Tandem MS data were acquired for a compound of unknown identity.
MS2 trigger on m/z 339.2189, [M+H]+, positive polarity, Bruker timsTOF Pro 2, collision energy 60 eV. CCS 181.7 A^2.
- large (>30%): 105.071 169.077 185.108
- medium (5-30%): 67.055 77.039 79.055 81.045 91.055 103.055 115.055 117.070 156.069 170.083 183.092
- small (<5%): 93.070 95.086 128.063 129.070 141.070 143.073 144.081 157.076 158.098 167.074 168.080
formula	C20H26N4O
smiles	O=C(NCc1nccn1CCc1ccccc1)NC(C1CC1)C1CC1
